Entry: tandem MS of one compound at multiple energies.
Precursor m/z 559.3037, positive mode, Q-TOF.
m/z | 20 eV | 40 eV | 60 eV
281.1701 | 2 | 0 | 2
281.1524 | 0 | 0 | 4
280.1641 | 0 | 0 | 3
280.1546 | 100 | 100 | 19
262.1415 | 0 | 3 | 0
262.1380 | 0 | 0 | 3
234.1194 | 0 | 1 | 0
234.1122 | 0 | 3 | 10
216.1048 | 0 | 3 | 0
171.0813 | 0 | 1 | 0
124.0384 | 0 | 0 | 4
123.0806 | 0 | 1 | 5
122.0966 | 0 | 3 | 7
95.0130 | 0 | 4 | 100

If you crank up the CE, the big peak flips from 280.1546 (C15H22NO4+) to 95.0130 (C5H3O2+).
Question: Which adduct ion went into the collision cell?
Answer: [2M+H]+
Question: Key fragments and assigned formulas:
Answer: 280.1546 C15H22NO4+, 95.0130 C5H3O2+
Question: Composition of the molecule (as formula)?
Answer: C15H21NO4
Question: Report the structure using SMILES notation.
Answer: CCOC1CC(O)C12CCN(C(=O)c1ccoc1)CC2
